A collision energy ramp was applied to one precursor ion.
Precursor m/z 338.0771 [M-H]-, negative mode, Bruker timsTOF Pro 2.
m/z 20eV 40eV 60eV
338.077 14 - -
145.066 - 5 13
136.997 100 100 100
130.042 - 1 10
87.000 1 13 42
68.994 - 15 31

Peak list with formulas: 145.066 C10H9O-; 136.997 C3F3N2O-; 130.042 C4H5FN3O-; 68.994 CF3-
Q: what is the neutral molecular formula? C15H12F3N3O3
Structure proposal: CCc1ccc2occ(C(=O)NCc3noc(C(F)(F)F)n3)c2c1
